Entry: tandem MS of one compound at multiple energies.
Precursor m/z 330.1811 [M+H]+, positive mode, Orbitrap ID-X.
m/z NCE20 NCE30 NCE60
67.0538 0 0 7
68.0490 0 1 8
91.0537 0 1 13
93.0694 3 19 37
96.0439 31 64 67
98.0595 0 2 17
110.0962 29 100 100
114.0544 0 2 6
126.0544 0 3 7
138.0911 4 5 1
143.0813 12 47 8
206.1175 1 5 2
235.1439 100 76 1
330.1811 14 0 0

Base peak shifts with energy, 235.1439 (C13H19N2O2+) first, then 110.0962 (C7H12N+) at the top of the ramp.
Q: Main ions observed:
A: 235.1439 C13H19N2O2+; 143.0813 C6H11N2O2+; 110.0962 C7H12N+; 98.0595 C5H8NO+; 96.0439 C5H6NO+; 93.0694 C7H9+; 91.0537 C7H7+
Q: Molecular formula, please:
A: C18H23N3O3
Q: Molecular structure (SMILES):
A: O=C1CCC(C(=O)N2C3CCC2CC(Oc2ccccn2)C3)CN1
